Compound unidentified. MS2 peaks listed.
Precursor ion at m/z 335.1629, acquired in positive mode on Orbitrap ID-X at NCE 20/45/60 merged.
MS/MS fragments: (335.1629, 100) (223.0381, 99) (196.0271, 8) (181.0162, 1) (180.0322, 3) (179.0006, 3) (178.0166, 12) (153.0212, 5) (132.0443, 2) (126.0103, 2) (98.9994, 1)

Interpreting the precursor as [M+H]+ gives M = 335.1629 - 1.0073, i.e. 334.1556 Da.
Taking C17H23ClN4O from the 24 candidates at 5 ppm (-1.2 ppm error, RDBE 8).
Formulas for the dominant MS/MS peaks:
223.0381 C9H8ClN4O+, loss of C8H16
178.0166 C8H5ClN3+, loss of C9H19NO
Note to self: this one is CC(C)(C)CC(C)(C)NC(=O)c1cc(-n2cnnc2)ccc1Cl, C17H23ClN4O.
